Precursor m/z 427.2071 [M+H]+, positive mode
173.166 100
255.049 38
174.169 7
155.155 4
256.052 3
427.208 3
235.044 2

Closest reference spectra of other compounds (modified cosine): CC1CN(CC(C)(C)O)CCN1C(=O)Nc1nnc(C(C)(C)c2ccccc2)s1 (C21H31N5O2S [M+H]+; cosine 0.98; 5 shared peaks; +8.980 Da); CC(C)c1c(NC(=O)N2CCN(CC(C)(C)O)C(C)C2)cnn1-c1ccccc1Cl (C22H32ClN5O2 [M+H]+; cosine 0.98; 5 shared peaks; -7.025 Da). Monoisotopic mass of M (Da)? 426.1991. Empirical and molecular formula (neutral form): C19H25F3N6O2. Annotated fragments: 255.049 C10H6F3N4O+; 173.166 C9H21N2O+; 155.155 C9H19N2+. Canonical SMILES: CC1CN(CC(C)(C)O)CCN1C(=O)Nc1ccn(-c2ncccc2C(F)(F)F)n1. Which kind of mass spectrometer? Bruker timsTOF Pro 2. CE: 20 eV. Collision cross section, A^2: 195.1.
